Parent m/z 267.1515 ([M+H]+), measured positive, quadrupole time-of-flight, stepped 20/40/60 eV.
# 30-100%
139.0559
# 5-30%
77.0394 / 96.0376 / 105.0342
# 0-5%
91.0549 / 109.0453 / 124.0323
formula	C14H19FN2O2
smiles	COc1ccc(CNC2CCCCNC2=O)cc1F
